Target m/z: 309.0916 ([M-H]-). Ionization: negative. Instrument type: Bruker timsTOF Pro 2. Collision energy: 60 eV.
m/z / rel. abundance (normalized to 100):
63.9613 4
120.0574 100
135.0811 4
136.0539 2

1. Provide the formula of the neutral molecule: C14H18N2O4S
2. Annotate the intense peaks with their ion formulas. 135.0811 C9H11O-, 120.0574 C8H8O-, 63.9613 O2S-
3. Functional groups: methoxy; sulfonamide; benzene ring
4. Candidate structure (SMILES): COc1c(C)cc(C)cc1S(=O)(=O)Nc1c(C)noc1C
